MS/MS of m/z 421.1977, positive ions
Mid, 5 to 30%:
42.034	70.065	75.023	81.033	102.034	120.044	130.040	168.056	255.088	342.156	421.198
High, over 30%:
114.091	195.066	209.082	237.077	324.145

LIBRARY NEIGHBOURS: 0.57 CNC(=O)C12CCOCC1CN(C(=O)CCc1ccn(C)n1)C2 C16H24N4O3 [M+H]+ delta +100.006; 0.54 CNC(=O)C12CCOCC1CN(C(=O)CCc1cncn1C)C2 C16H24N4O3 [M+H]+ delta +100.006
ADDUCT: [M+H]+
FORMULA: C22H24N6O3
FRAGMENTS: 324.145 C17H18N5O2+; 237.077 C13H9N4O+; 209.082 C12H9N4+; 195.066 C11H7N4+; 114.091 C6H12NO+
SMILES: Nc1c(C(=O)NCc2ccco2)c2nc3ccccc3nc2n1CCN1CCOCC1
INSTRUMENT: Orbitrap ID-X, MSn scans merged into one pseudo-MS2
COLLISION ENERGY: stepped or merged NCE 20/30/40/60
